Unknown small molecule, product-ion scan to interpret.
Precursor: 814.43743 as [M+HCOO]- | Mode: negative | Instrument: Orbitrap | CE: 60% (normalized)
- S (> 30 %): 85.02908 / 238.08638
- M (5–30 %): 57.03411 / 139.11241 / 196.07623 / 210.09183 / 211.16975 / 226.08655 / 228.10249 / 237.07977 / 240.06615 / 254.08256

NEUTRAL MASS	769.4401
FRAGMENTS	211.16975 C13H23O2-, 139.11241 C9H15O-, 85.02908 C4H5O2-, 57.03411 C3H5O-
FORMULA	C43H63NO11
GROUPS	lactone, alcohol, methoxy
SMILES	COC1CC(OC2C(C)=CCC3CC(CC4(CCC(C)C(C5CCCCC5)O4)O3)OC(=O)C3C=C(C)C(=NO)C4OCC(=CC=CC2C)C34O)OC(C)C1O
NAME	selamectin
